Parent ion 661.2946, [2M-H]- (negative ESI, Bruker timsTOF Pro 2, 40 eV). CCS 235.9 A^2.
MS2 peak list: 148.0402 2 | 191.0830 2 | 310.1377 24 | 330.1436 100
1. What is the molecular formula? C15H20F3N3O2
2. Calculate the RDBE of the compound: 6
3. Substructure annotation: phenol, tertiary amine, urea, benzene ring, trifluoromethyl
4. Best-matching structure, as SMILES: O=C(NCc1cccc(O)c1)N1CCCN(CC(F)(F)F)CC1
